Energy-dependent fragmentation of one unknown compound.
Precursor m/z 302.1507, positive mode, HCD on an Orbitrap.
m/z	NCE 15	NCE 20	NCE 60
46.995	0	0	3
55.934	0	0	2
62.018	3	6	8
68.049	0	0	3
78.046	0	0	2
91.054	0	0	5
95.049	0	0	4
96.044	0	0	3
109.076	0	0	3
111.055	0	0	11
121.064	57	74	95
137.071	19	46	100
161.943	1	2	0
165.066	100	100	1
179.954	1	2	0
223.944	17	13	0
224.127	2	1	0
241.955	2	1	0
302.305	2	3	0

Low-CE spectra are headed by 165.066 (C8H9N2O2+); high-CE spectra are headed by 137.071 (C7H9N2O+).
1. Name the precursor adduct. [M+H]+
2. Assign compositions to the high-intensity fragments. 165.066 C8H9N2O2+, 137.071 C7H9N2O+, 121.064 C8H9O+, 111.055 C5H7N2O+
3. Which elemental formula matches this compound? C16H19N3O3
4. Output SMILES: COc1ccc(CNC(=O)C(C)n2nc(C)ccc2=O)cc1
